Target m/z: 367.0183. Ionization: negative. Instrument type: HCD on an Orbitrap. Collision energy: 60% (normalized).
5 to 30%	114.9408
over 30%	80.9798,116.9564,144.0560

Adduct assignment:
[M+Cl]-
Elemental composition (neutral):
C15H13ClN4OS
Annotate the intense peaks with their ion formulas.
144.0560 C8H6N3-, 116.9564 C4H2ClS-, 114.9408 C4ClS-, 80.9798 C4HS-
Structural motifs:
amide; pyridine; thiophene; pyrazole; aryl chloride
SMILES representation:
c1cnccc1-c1ccn(CCNC(=O)c2ccc(Cl)s2)n1
